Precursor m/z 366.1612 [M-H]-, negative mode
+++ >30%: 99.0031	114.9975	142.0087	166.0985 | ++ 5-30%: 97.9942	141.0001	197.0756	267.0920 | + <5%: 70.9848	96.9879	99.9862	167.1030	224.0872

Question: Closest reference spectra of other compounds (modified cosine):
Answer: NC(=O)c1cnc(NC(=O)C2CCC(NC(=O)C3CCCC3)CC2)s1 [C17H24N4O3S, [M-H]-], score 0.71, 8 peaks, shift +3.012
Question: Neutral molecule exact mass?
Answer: 367.1678
Question: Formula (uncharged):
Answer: C16H25N5O3S
Question: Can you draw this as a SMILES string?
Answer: CC(C)CNC(=O)N1CCCC(CC(=O)Nc2ncc(C(N)=O)s2)C1
Question: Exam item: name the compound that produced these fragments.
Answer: 3-{[(5-carbamoyl-1,3-thiazol-2-yl)carbamoyl]methyl}-N-(2-methylpropyl)piperidine-1-carboxamide
Question: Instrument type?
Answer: Bruker timsTOF Pro 2
Question: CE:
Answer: 60 eV
Question: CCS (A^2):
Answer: 187.8
